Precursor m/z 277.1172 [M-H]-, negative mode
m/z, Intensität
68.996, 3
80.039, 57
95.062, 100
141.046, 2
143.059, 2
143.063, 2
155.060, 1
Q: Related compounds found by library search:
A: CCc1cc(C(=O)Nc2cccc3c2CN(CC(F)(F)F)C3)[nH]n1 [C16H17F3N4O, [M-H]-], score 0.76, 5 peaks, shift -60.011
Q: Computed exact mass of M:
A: 278.1242
Q: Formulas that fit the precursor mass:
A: C12H17F3N2O2 (+0.9 ppm), C14H21ClF2O (-1.5 ppm), C8H19N6O3P (-4.1 ppm), C9H18N4O6 (+6.6 ppm), C12H23ClN2OS (+9.0 ppm); 20 CHNOPSFCl formulas within 10 ppm
Q: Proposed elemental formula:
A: C12H17F3N2O2
Q: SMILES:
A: c1c(CC)cnn1C(C)(CCCC(F)(F)F)C(=O)O
Q: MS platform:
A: Bruker timsTOF Pro 2
Q: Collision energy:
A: 60 eV
Q: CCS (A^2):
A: 161.3
